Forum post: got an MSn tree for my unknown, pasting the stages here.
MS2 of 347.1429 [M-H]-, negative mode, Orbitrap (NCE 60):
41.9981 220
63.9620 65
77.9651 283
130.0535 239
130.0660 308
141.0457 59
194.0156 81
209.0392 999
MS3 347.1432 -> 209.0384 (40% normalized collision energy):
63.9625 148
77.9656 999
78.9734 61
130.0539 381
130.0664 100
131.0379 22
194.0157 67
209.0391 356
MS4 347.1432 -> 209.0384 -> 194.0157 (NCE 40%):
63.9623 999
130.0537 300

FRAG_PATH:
C18H23N2O3S- -(C9H14O)-> C9H9N2O2S- -(CH3)-> C8H6N2O2S-
FORMULA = C18H24N2O3S
SMILES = Cn1cc(S(=O)(=O)NC(=O)CCCC2CCCC2)c2ccccc21
